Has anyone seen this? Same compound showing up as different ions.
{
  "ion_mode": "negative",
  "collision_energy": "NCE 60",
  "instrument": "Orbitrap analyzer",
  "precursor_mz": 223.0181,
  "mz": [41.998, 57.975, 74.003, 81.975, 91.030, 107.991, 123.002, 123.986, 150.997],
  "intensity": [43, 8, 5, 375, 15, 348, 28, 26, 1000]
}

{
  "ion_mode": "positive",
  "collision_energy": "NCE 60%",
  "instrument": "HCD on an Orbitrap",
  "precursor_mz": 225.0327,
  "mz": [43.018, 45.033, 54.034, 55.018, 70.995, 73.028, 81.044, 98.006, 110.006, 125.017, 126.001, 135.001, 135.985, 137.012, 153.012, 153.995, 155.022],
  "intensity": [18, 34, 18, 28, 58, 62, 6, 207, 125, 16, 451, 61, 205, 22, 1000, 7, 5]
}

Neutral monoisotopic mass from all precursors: 224.0254 from 223.0181 as [M-H]-, 224.0254 from 225.0327 as [M+H]+.
1. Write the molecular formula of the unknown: C9H8N2O3S
2. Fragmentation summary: from the [M+H]+ precursor, 153.012 C6H5N2OS+, 135.985 C6H2NOS+, 135.001 C6H3N2S+, 73.028 C3H5O2+, 45.033 C2H5O+
3. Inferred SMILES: O=C(O)CCn1cnc2ccsc2c1=O
